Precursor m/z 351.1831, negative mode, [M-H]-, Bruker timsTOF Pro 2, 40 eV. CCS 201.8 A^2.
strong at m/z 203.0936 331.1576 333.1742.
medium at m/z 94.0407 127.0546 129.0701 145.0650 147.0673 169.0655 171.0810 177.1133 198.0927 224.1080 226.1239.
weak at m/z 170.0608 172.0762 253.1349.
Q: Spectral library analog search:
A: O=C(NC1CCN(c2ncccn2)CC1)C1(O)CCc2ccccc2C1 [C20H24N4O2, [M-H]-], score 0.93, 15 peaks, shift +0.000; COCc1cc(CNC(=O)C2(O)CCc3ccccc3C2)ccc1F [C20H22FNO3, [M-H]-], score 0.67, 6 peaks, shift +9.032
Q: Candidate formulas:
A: C20H24N4O2 (+1.3 ppm), C15H27F3N4S (-1.4 ppm), C17H30F2O3S (+5.7 ppm), C15H22F2N8 (-9.0 ppm); 40 CHNOPSFCl formulas within 10 ppm
Q: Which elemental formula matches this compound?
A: C20H24N4O2
Q: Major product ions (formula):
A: 333.1742 C20H21N4O-; 226.1239 C15H16NO-; 203.0936 C10H11N4O-
Q: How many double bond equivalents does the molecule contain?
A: 11
Q: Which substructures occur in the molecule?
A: amide, alcohol, benzene ring, piperidine
Q: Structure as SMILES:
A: O=C(NC1CCN(c2cccnn2)CC1)C1(O)CCc2ccccc2C1
Q: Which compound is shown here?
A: 2-hydroxy-N-[1-(pyridazin-3-yl)piperidin-4-yl]-1,2,3,4-tetrahydronaphthalene-2-carboxamide
